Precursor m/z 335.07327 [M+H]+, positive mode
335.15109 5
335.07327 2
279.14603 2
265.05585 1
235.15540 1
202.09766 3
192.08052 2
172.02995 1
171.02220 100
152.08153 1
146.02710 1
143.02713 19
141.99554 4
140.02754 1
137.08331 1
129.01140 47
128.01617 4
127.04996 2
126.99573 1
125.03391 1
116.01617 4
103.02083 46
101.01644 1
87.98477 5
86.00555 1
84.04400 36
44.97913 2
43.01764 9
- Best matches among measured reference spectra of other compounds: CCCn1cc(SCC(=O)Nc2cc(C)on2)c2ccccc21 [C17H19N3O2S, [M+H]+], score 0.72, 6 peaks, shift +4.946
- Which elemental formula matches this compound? C13H11FN6O2S
- Best-matching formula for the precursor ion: C13H12FN6O2S+
- Product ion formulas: 171.02220 C6H7N2O2S+, 129.01140 C4H5N2OS+, 84.04400 C4H6NO+
- Structural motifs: amide; thioether; benzene ring; aryl fluoride
- Annotated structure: Cc1cc(NC(=O)CSc2nnnn2-c2ccccc2F)no1
- Which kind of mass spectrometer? Orbitrap ID-X
- CE: NCE 15%
